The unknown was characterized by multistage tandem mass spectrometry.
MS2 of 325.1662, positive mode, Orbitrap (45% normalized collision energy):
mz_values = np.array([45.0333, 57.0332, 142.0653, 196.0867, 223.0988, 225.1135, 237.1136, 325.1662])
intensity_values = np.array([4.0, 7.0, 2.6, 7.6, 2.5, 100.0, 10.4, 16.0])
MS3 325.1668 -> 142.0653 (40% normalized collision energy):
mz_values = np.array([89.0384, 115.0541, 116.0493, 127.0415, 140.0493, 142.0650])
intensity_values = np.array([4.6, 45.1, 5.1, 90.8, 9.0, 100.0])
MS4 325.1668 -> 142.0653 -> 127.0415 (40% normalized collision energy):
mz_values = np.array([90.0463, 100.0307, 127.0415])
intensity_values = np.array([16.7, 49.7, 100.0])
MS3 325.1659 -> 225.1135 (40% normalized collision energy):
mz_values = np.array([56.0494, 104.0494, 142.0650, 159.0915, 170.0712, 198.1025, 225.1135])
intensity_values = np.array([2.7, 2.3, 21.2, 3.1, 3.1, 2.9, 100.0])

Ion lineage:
C18H21N4O2+ -(C5H8O2)-> C13H13N4+
ADDUCT: [M+H]+
FORMULA: C18H20N4O2
SMILES: CN(CC1COCCO1)c1cc(-c2ccccc2)nc2ccnn12
